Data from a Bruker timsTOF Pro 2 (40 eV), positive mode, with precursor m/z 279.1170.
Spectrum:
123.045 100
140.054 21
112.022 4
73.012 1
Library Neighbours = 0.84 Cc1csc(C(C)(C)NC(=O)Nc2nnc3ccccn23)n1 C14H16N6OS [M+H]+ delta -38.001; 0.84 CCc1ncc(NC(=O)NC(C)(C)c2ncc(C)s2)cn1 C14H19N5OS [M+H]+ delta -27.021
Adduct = [M+H]+
Neutral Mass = 278.1089
Formula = C14H18N2O2S
Fragments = 140.054 C7H10NS+, 123.045 C7H7O2+, 112.022 C5H6NS+
Groups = amide; furan; thiazole
Smiles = CCC(NC(=O)c1c(C)coc1C)c1nc(C)cs1
Name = 2,4-dimethyl-N-[1-(4-methyl-1,3-thiazol-2-yl)propyl]furan-3-carboxamide
